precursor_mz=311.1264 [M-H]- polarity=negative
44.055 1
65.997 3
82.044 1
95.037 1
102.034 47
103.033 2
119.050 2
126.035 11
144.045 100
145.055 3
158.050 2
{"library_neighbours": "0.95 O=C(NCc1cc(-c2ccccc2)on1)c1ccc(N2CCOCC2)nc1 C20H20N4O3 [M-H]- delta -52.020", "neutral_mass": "312.1335", "candidate_formulas": "C15H16N6O2 (+0.6 ppm), C13H29O2PS2 (-3.1 ppm), C10H17ClN10 (+3.4 ppm), C10H16F4N6O (+4.8 ppm), C14H21ClN4O2 (-5.2 ppm); 39 CHNOPSFCl formulas within 10 ppm", "formula": "C15H16N6O2", "groups": "urea; benzene ring", "smiles": "CCn1cnnc1CNC(=O)Nc1cc(-c2ccccc2)on1", "instrument": "Bruker timsTOF Pro 2", "collision_energy": "60 eV", "ccs": "179.0"}
